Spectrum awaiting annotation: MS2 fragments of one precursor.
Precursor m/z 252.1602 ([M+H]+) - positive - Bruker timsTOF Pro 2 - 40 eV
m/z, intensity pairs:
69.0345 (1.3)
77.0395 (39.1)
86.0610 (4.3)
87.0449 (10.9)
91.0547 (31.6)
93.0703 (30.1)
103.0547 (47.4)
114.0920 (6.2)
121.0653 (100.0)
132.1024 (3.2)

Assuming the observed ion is [M+H]+, M is 252.1602 - 1.0073 = 251.1529 Da.
Accurate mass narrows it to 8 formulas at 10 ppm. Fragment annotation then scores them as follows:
C11H22FNO4 -1.4 ppm, 9%
C14H21NO3 +3.1 ppm, 100%
C12H18FN5 -6.8 ppm, 54%
C7H18FN7O2 +9.2 ppm, 63%
Selected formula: C14H21NO3 (error +3.1 ppm, RDBE 5).
Breaking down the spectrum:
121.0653 C8H9O+, loss of C6H13NO2
114.0920 C6H12NO+, loss of C8H10O2
103.0547 C8H7+, loss of C6H15NO3
93.0703 C7H9+, loss of C7H13NO3
91.0547 C7H7+, loss of C7H15NO3; benzyl/tropylium
87.0449 C4H7O2+, loss of C10H15NO
77.0395 C6H5+, loss of C8H17NO3; phenyl
These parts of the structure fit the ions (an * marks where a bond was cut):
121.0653 *C(C)c1cccc(O)c1
114.0920 *C(=O)CCCN(*)CC
103.0547 *c1cccc(C(*)C)c1
87.0449 *CCCC(=O)O
Our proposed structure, c1ccc(C(C)N(CC)CCCC(=O)O)cc1O, matches the formula C14H21NO3.
This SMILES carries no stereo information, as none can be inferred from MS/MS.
